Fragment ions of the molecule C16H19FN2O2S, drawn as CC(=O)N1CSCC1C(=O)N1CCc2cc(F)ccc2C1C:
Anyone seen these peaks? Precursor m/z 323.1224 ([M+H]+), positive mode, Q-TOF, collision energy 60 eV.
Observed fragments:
m/z (Th), Relative intensity
88.022, 100
109.045, 8
149.076, 7
